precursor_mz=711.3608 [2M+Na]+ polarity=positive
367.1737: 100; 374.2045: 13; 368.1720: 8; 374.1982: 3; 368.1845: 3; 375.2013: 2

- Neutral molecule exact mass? 344.1848
- What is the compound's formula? C18H24N4O3
- Interpreted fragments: 367.1737 C18H24N4NaO3+
- Which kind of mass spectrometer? Bruker timsTOF Pro 2
- Which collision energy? 20 eV
- Collision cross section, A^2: 270.4
